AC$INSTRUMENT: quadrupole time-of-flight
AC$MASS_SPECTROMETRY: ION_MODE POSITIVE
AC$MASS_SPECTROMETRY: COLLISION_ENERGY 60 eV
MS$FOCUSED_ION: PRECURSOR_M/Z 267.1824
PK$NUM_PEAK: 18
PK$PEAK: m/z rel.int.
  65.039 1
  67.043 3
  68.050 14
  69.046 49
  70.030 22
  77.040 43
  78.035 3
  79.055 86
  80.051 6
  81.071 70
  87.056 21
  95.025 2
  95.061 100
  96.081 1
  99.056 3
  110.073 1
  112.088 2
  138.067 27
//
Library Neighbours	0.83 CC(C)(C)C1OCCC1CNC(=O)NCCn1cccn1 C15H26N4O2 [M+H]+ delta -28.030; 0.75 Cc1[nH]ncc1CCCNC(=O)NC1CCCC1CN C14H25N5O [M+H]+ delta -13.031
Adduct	[M+H]+
Candidate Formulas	C10H23FN4O3 (-1.1 ppm), C13H22N4O2 (+3.2 ppm), C8H23ClN8 (+6.4 ppm); 7 CHNOPSFCl formulas within 10 ppm
Formula	C13H22N4O2
Precursor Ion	C13H23N4O2+
Groups	methoxy; urea; pyrazole
Name	3-{[1-(methoxymethyl)cyclobutyl]methyl}-1-[2-(1H-pyrazol-1-yl)ethyl]urea
Smiles	COCC1(CNC(=O)NCCn2cccn2)CCC1
